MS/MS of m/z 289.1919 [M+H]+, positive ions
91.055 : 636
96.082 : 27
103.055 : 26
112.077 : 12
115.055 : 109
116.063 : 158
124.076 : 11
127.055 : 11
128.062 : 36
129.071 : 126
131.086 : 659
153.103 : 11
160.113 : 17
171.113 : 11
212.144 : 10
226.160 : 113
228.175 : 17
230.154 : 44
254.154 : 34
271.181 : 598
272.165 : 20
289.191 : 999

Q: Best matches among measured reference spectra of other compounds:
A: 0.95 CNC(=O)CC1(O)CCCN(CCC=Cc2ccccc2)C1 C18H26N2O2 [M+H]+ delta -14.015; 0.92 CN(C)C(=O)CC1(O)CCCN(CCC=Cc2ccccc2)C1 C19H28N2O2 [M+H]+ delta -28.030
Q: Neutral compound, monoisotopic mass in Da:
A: 288.1838
Q: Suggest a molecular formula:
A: C17H24N2O2
Q: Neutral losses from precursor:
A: H2O (water) to 271.181
Q: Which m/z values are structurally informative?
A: 91.055 = benzyl/tropylium
Q: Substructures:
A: amide; alcohol; tertiary amine; benzene ring; piperidine
Q: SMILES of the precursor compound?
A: NC(=O)CC1(O)CCCN(CCC=Cc2ccccc2)C1
Q: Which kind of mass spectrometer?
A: Bruker timsTOF Pro 2
Q: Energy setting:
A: 20/40/60 eV combined
Q: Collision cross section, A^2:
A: 169.9
